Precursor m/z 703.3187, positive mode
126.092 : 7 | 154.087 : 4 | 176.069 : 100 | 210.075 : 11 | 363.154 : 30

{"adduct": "[2M+Na]+", "neutral_mass": "340.1648", "formula": "C17H20N6O2", "fragments": "363.154 C17H20N6NaO2+; 210.075 C9H9N5Na+; 126.092 C7H12NO+", "smiles": "n1oc(CN2CCCCCC2=O)nc1-c1cnn2c(C)cc(C)nc12", "name": "1-[(3-{5,7-dimethylpyrazolo[1,5-a]pyrimidin-3-yl}-1,2,4-oxadiazol-5-yl)methyl]azepan-2-one", "instrument": "Bruker timsTOF Pro 2", "collision_energy": "60 eV", "ccs": "247.2"}
